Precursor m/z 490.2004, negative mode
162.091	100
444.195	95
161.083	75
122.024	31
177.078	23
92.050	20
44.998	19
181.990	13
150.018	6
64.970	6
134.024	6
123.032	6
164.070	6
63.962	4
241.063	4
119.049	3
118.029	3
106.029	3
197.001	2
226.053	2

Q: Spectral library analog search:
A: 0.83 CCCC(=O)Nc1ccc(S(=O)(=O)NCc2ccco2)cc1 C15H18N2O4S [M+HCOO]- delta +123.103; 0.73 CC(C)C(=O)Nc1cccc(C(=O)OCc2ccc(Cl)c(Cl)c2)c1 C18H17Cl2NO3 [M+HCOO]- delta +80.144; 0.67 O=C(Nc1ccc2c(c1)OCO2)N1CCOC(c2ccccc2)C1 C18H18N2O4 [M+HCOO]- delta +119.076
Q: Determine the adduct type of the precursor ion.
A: [M+HCOO]-
Q: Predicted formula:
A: C23H31N3O4S
Q: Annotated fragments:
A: 444.195 C23H30N3O4S-; 181.990 C7H4NO3S-; 162.091 C10H12NO-; 119.049 C8H7O-; 92.050 C6H6N-; 64.970 HO2S-; 63.962 O2S-
Q: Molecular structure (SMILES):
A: CC(C)C(=O)Nc1ccc(S(=O)(=O)NCCCN2CCOC(c3ccccc3)C2)cc1
Q: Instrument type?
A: Orbitrap ID-X
Q: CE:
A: NCE 15/20/60 merged
